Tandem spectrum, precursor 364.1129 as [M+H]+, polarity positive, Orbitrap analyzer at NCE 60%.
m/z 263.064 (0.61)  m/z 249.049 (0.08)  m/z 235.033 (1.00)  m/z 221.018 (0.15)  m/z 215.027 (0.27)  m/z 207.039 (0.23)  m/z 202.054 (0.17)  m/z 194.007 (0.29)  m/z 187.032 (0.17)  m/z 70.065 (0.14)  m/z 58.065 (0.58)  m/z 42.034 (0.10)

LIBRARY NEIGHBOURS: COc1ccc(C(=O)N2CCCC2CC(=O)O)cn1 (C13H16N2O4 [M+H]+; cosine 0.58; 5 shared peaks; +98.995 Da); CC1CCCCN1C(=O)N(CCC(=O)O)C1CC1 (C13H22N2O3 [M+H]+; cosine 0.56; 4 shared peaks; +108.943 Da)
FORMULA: C17H18FN3O3S
FRAGMENTS: 263.064 C13H12FN2OS+, 235.033 C11H8FN2OS+, 215.027 C11H7N2OS+, 194.007 C9H5FNOS+, 58.065 C3H8N+
CLASS: Quinoline carboxylic acids
NAME: Rufloxacin
SMILES: CN1CCN(c2c(F)cc3c(=O)c(C(=O)O)cn4c3c2SCC4)CC1
